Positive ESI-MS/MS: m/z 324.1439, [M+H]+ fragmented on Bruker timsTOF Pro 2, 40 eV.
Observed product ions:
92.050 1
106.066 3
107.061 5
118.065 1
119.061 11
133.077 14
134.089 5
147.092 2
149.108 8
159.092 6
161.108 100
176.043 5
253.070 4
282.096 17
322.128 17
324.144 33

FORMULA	C15H16F3N5
SMILES	FC(F)(F)c1ccnc(NCc2ccc(N3CCCC3)nc2)n1
